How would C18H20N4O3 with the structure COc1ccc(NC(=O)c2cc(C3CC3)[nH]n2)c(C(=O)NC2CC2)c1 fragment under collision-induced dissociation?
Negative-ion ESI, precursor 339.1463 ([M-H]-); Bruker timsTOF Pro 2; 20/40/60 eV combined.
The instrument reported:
strong (>30%): 321.136 [C18H17N4O2-] 339.147 [C18H19N4O3-]
medium (5-30%): 107.038 107.062 [C6H7N2-] 118.030 [C7H4NO-] 161.036 [C8H5N2O2-] 166.051 190.075 [C10H10N2O2-] 216.054 231.077 [C12H11N2O3-] 266.081 291.089 [C16H11N4O2-] 306.112 [C17H14N4O2-] 324.123 [C17H16N4O3-]
CCS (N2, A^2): 186.4
